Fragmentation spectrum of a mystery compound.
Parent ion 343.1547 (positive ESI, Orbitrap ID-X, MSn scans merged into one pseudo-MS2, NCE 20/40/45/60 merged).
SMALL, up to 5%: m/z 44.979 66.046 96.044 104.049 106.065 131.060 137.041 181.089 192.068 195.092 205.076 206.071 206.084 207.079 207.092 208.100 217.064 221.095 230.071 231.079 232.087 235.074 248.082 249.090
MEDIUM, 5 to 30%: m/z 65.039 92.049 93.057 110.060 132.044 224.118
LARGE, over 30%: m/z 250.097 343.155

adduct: [M+H]+
formula: C21H18N4O
name: N-[3-(7-methylimidazo[1,2-a]pyridin-2-yl)phenyl]-N'-phenylurea
smiles: c1ccc(NC(=O)Nc2ccccc2)cc1-c1cn2ccc(C)cc2n1
